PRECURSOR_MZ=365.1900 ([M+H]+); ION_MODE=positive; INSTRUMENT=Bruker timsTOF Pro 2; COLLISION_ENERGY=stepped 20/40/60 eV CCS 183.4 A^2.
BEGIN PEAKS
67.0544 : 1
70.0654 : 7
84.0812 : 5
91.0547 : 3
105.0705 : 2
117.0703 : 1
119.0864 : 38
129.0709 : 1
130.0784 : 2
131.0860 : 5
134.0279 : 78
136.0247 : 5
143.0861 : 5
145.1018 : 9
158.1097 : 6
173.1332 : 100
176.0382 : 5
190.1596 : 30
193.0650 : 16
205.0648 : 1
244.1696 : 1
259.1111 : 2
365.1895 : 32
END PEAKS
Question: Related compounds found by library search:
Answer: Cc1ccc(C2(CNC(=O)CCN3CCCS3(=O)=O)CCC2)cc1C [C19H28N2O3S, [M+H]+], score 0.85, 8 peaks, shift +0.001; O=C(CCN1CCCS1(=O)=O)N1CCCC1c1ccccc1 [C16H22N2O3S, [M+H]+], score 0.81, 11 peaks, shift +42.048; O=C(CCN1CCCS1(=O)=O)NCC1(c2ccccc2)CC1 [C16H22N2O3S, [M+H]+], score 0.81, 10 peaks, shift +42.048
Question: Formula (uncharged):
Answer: C19H28N2O3S
Question: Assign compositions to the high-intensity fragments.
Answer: 190.1596 C13H20N+, 173.1332 C13H17+, 158.1097 C12H14+, 145.1018 C11H13+, 134.0279 C4H8NO2S+, 119.0864 C9H11+, 84.0812 C5H10N+, 70.0654 C4H8N+
Question: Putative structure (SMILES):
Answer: Cc1cccc(C2CCCCN2C(=O)CCN2CCCS2(=O)=O)c1C
